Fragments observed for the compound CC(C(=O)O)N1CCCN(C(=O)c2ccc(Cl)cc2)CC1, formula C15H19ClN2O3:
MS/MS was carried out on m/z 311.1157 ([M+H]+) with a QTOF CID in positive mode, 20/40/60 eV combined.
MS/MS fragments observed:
[75.024,37] <C6H3+>; [111.000,422] <C6H4Cl+>; [127.124,57] <C7H15N2+>; [138.995,999] <C7H4ClO+>; [196.053,281] <C10H11ClNO+>; [208.053,75] <C11H11ClNO+>; [265.111,324] <C14H18ClN2O+>; [311.117,639] <C15H20ClN2O3+>
